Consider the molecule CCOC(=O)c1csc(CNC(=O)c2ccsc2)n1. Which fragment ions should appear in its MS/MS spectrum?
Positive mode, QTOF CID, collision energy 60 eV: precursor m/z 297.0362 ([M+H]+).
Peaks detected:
82.9950 291 C4H3S+
110.9902 999 C5H3OS+
112.9859 53
